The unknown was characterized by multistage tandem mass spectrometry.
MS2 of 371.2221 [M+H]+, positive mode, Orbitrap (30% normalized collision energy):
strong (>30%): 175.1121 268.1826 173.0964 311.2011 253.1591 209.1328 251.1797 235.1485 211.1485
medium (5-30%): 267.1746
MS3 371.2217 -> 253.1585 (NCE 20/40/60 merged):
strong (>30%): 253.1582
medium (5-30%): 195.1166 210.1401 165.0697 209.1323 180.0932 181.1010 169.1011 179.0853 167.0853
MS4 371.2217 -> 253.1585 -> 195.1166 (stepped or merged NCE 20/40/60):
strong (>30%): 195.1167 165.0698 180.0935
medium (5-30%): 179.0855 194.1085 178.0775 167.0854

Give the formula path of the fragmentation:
C23H31O4+ -(C5H10O3)-> C18H21O+ -(C3H6O)-> C15H15+
{"formula": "C23H30O4", "smiles": "CC(=O)OC1(C(C)=O)CCC2C3C=C(C)C4=CC(=O)CCC4C3CCC21C", "name": "Nomegestrol acetate"}
